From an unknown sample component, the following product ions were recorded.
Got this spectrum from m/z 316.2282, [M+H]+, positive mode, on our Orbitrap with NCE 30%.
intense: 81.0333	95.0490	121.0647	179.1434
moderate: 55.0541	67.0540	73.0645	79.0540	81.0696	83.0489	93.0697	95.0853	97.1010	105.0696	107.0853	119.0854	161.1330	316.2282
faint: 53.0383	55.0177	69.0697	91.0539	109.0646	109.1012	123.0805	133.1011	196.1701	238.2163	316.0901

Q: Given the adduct [M+H]+, what is the neutral mass? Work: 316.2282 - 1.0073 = 315.2209 Da.
The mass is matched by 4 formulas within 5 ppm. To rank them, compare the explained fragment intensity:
C20H29NO2 +3.5 ppm, 100%
C17H30FNO3 -0.2 ppm, 67%
C13H29N7S +1.3 ppm, 38%
C10H27F2N7O2 +4.7 ppm, 12%
With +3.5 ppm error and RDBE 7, C20H29NO2 fits the fragments better than the alternatives.
Working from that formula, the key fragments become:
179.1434 C12H19O+, loss of C8H11NO
121.0647 C8H9O+, loss of C12H21NO
97.1010 C7H13+, loss of C13H17NO2
95.0490 C6H7O+, loss of C14H23NO
81.0333 C5H5O+, loss of C15H25NO
Taken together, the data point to (2E,4E)-N-[2-(4-hydroxyphenyl)ethyl]dodeca-2,4-dienamide (C20H29NO2; CCCCCCCC=CC=CC(=O)NCCc1ccc(O)cc1).
Can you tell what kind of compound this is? Benzenoids > Phenols > 1-hydroxy-2-unsubstituted benzenoids
